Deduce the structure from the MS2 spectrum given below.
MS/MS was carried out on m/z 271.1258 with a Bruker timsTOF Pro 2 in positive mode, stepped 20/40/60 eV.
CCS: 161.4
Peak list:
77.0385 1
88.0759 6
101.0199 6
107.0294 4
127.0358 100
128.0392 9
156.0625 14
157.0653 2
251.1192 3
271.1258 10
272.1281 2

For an [M+H]+ ion, the uncharged species has mass 271.1258 - 1.0073 = 270.1185 Da.
20 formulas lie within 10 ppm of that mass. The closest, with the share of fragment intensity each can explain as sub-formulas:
C8H22N4O2S2 +0.4 ppm, 81%
C8H14N8O3 -1.3 ppm, 82%
C13H16F2N2O2 +2.0 ppm, 97%
C6H13F3N8O +7.7 ppm, 15%
C8H19FN4O3S +8.6 ppm, 15%
Under C13H16F2N2O2, m/z 107.0294 reads as C7H4F+; under C8H14N8O3 it has no valid formula.
Fragment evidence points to C13H16F2N2O2; deviation +2.0 ppm, 6 rings plus double bonds.
Key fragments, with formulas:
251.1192 C13H16FN2O2+, loss of hydrogen fluoride (FH)
156.0625 C8H8F2N+, loss of C5H9NO2
127.0358 C7H5F2+, loss of C6H12N2O2
107.0294 C7H4F+, loss of C6H13FN2O2
88.0759 C4H10NO+, loss of C9H7F2NO
Explained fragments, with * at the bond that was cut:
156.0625 *CNCc1ccc(F)cc1F
127.0358 *Cc1ccc(F)cc1F
88.0759 *N1CCOCC1
The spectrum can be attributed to 2-{[(2,4-difluorophenyl)methyl]amino}-1-(morpholin-4-yl)ethan-1-one, C13H16F2N2O2, O=C(CNCc1ccc(F)cc1F)N1CCOCC1.
